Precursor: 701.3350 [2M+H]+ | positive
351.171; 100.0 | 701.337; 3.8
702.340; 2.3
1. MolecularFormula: C21H22N2O3
2. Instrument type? Bruker timsTOF Pro 2
3. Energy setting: 20 eV
4. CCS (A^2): 261.4
